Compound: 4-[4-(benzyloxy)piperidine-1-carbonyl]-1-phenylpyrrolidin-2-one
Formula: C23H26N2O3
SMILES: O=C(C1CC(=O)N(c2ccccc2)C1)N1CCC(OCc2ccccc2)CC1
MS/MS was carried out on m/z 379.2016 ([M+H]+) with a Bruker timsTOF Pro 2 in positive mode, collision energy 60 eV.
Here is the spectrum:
77.0387 13
79.0542 6
84.0810 3
91.0546 100
106.0654 90
117.0643 4
118.0656 10
196.1130 12
Ion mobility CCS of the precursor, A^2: 186.8
